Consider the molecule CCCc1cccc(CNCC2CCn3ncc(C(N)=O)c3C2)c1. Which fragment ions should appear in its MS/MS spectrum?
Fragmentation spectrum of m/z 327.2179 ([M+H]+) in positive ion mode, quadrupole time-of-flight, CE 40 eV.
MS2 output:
#Product m/z	intensity
91.0547	10
105.0704	24
133.1016	100
161.0716	16
163.0869	6
178.0975	4
281.1651	4
310.1922	6
